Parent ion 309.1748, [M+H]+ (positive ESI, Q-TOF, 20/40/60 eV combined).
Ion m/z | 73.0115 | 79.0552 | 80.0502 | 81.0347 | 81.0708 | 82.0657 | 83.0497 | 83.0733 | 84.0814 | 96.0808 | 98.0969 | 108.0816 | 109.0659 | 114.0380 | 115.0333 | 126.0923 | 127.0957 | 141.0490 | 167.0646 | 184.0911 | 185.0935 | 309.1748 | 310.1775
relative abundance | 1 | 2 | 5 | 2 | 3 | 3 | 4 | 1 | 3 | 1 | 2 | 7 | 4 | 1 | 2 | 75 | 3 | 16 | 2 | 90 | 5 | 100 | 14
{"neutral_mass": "308.1671", "precursor_ion": "C15H25N4OS+", "fragments": "184.0911 C8H14N3S+; 141.0490 C6H9N2S+; 126.0923 C7H12NO+; 108.0816 C7H10N+; 80.0502 C5H6N+", "diagnostic_ions": "84.0814 = tetrahydropyridinium (piperidine type)", "formula": "C15H24N4OS", "rdbe": "6", "groups": "amide; secondary amine; aniline nitrogen; piperidine; piperazine; thiazole", "smiles": "Cc1cnc(N2CCN(C(=O)CC3CCCNC3)CC2)s1"}
